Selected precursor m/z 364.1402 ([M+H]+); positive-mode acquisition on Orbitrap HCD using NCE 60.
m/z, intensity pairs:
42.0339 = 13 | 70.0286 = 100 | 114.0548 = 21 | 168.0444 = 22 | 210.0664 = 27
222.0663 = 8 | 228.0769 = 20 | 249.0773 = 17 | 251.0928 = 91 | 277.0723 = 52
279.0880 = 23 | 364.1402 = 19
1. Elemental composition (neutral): C19H17N5O3
2. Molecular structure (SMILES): c1cc2ncc(C(=O)N3CCOCC3)n2cc1-c1ccc2oc(N)nc2c1
3. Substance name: Serabelisib
